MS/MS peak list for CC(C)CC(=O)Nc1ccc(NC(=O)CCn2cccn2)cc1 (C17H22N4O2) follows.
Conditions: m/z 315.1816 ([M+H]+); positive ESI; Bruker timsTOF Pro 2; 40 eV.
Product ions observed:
[69.0449,15.5]
[107.0607,9.5]
[108.0681,9.4]
[109.0762,17.3]
[121.0761,19.6]
[123.0558,27.5]
[135.0922,9.3]
[145.0766,23.5]
[163.0874,100.0]
[229.1342,18.9]
[247.1448,37.9]
